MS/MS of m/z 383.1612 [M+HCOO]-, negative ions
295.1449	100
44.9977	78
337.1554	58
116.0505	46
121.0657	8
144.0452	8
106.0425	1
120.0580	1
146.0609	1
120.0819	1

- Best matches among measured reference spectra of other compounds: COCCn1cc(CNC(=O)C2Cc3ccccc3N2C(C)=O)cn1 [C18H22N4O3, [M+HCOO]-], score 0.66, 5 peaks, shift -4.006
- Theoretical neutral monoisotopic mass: 338.1630
- Deduce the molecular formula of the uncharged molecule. C20H22N2O3
- Report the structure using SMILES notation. COc1cc(C)cc(CNC(=O)C2Cc3ccccc3N2C(C)=O)c1
- Record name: (2S)-1-acetyl-N-[(3-methoxy-5-methylphenyl)methyl]-2,3-dihydro-1H-indole-2-carboxamide
- MS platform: Orbitrap ID-X, MSn scans merged into one pseudo-MS2
- CE: merged NCE 15/20/40/60
